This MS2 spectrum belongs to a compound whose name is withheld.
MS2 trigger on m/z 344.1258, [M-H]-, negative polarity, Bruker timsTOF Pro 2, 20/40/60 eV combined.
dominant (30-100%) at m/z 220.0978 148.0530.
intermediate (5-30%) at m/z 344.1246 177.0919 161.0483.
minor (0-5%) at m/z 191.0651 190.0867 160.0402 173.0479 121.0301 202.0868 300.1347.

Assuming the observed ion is [M-H]-, M is 344.1258 + 1.0073 = 345.1331 Da.
We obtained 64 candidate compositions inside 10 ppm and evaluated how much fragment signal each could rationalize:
C10H19N9O3S -0.2 ppm, 100%
C14H20FN3O6 -1.6 ppm, 100%
C17H19N3O5 +1.8 ppm, 100%
C15H24NO6P -3.0 ppm, 100%
Result: C17H19N3O5 (+1.8 ppm, RDBE 10). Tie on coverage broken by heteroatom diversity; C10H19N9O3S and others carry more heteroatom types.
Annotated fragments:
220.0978 C12H14NO3-, loss of C5H4N2O2
190.0867 C11H12NO2-, loss of C6H6N2O3
177.0919 C11H13O2-, loss of C6H5N3O3
161.0483 C9H7NO2-, loss of C8H11N2O3
148.0530 C7H6N3O-, loss of C10H12O4
Q: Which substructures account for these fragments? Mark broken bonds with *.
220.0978 *NC(=O)C1COc2ccc(OCC)cc2C1
177.0919 *C1COc2ccc(OCC)cc2C1
Formula C17H19N3O5 - structure c1cc2c(cc1OCC)CC(C(=O)Nc1ccn(CC(=O)O)n1)CO2.
FYI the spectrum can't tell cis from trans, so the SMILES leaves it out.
